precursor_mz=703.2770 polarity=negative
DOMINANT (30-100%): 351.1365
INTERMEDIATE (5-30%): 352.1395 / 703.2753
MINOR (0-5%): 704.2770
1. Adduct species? [2M-H]-
2. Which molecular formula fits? C20H20N2O4
3. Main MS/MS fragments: 351.1365 C20H19N2O4-
4. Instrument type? Bruker timsTOF Pro 2
5. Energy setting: 20 eV
6. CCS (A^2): 255.0
